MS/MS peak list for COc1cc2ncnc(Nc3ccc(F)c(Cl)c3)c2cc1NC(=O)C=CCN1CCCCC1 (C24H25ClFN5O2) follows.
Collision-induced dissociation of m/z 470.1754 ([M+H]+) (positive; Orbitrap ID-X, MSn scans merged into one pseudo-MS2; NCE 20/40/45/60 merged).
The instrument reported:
Dominant (>30%): 124.112 [C8H14N+]; 128.107; 152.107 [C9H14NO+]; 470.176 [C24H26ClFN5O2+]. Intermediate (5-30%): 69.033 [C4H5O+]; 84.081 [C5H10N+]; 96.081 [C6H10N+]; 319.077 [C15H13ClFN4O+].
